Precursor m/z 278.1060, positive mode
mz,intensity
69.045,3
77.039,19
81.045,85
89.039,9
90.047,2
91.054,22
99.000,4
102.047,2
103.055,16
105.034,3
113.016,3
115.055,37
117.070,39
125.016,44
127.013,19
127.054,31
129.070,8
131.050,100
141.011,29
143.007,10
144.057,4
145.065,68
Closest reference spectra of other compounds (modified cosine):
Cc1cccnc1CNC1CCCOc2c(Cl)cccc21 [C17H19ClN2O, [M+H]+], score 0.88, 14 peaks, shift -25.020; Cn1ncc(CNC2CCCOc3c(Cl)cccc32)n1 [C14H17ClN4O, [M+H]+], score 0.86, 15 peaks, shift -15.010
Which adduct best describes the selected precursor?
[M+H]+
Formula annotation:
C14H16ClN3O
Fragment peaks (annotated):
145.065 C10H9O+; 141.011 C7H6ClO+; 131.050 C9H7O+; 127.054 C10H7+; 125.016 C7H6Cl+; 117.070 C9H9+; 115.055 C9H7+; 81.045 C4H5N2+
Do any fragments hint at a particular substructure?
125.016 = chlorobenzyl; 91.054 = benzyl/tropylium; 77.039 = phenyl
2D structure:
Clc1cccc2c1OCCCC2NCc1ncc[nH]1
MS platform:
Bruker timsTOF Pro 2
CE:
60 eV
Collision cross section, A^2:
157.3
